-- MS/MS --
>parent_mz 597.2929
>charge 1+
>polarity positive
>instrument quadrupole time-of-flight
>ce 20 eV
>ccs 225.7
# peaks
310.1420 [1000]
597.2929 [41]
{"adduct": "[2M+Na]+", "formula": "C17H21NO3", "fragments": "310.1420 C17H21NNaO3+", "rdbe": "8"}
